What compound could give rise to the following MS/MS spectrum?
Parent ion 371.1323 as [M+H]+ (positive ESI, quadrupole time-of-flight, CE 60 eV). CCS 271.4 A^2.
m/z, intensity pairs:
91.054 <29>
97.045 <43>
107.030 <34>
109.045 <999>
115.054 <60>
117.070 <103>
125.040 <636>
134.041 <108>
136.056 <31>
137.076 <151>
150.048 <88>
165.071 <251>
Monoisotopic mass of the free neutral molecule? 370.1241. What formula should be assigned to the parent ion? C19H17F2N4O2+. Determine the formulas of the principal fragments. 165.071 C10H10FO+, 137.076 C9H10F+, 134.041 C8H5FN+, 125.040 C7H6FO+, 109.045 C7H6F+. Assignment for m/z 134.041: C8H5FN+. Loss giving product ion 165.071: C9H7FN4O. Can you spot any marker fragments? 109.045 = fluorobenzyl, 91.054 = benzyl/tropylium. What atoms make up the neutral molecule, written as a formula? C19H16F2N4O2. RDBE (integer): 13. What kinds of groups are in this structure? amide, benzene ring, aryl fluoride. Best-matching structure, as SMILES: O=C(NC1CCCOc2cc(F)ccc21)c1cn(-c2ccc(F)cc2)nn1.
